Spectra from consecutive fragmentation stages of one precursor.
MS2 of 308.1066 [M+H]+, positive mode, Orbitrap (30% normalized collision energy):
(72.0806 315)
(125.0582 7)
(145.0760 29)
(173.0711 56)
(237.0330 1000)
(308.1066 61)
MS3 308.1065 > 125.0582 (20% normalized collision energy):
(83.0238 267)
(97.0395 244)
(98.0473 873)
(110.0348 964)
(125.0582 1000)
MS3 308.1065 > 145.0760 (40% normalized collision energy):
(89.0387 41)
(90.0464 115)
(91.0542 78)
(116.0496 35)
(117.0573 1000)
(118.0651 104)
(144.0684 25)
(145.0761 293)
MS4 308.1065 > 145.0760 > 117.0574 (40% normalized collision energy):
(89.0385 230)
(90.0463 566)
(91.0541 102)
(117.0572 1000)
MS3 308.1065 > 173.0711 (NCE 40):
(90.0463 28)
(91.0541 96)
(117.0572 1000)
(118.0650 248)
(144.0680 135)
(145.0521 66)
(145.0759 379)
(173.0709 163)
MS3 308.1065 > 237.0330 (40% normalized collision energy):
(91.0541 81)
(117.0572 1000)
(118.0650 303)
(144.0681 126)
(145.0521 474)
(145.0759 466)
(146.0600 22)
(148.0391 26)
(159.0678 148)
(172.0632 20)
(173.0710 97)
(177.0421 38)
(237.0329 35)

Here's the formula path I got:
C14H18N3O3S+ -(C5H9NO3S)-> C9H9N2+ -(CH2N)-> C8H7N+
C14H18N3O3S+ -(C4H9NO2S)-> C10H9N2O+
C14H18N3O3S+ -(C4H9N)-> C10H9N2O3S+
1. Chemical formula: C14H17N3O3S
2. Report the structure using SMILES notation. O=S(=O)(NCc1ccc(-c2ccco2)nc1)N1CCCC1
